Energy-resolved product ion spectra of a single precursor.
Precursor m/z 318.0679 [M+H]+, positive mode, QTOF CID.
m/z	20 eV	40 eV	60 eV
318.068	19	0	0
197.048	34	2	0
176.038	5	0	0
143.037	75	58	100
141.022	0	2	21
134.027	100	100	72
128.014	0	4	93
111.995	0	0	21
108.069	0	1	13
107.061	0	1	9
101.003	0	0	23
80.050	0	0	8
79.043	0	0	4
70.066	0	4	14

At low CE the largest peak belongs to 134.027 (C4H8NO2S+); by high CE, 143.037 (C6H8ClN2+) is largest.
fragments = 197.048 C9H10ClN2O+, 143.037 C6H8ClN2+, 141.022 C6H6ClN2+, 134.027 C4H8NO2S+, 128.014 C8H2NO+, 111.995 C5H3ClN+, 108.069 C6H8N2+, 70.066 C4H8N+
formula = C12H16ClN3O3S
smiles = CN(C(=O)CCN1CCCS1(=O)=O)c1ccc(Cl)cn1
